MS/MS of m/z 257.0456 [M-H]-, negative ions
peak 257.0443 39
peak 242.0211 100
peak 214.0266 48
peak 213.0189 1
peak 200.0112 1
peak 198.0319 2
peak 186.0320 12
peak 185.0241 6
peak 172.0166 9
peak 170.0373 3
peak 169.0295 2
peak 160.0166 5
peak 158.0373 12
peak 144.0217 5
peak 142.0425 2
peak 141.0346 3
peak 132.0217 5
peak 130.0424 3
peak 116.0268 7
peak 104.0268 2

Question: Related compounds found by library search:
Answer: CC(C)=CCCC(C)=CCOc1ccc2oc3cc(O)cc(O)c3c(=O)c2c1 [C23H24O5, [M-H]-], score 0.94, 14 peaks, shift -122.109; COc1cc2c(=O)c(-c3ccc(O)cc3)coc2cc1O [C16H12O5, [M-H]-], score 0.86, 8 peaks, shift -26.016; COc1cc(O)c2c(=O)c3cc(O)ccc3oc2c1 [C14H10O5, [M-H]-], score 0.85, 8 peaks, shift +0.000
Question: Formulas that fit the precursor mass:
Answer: C14H10O5 (+0.2 ppm), C12H12F2O2S (+1.0 ppm), C7H10N6O3S (-2.5 ppm), C8H16Cl2N2O3 (-3.6 ppm), C8H11N4O4P (+4.2 ppm); 17 CHNOPSFCl formulas within 5 ppm
Question: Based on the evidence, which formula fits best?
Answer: C14H10O5
Question: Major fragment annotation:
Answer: 242.0211 C13H6O5-; 214.0266 C12H6O4-
Question: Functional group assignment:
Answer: phenol; methoxy; benzene ring
Question: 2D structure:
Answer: COc1cc(O)cc2oc3cc(O)ccc3c(=O)c12
Question: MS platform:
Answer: Orbitrap ID-X, MSn scans merged into one pseudo-MS2
Question: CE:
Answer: merged NCE 20/40/45/60
